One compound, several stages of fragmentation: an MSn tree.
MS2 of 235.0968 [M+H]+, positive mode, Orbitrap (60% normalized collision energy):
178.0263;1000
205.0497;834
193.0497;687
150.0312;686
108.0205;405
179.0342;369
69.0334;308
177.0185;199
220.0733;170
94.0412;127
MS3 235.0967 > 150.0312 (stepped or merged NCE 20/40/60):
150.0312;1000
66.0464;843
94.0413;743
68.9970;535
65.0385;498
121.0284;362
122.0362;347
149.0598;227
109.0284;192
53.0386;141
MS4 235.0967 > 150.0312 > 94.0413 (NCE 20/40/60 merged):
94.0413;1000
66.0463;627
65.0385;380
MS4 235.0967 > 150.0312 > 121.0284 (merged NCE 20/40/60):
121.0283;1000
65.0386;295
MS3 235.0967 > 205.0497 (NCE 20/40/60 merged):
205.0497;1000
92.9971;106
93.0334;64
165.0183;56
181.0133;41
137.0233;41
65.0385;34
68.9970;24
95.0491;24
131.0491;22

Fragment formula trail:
C13H15O4+ -(C5H9O)-> C8H6O3+ -(C2O2)-> C6H6O+
C13H15O4+ -(C5H9O)-> C8H6O3+ -(CHO)-> C7H5O2+
C13H15O4+ -(C2H6)-> C11H9O4+
formula	C13H14O4
smiles	COc1cc2c(c3c1C(=O)CC(C)O3)CCO2
name	Antibiotic LL-D253gamma
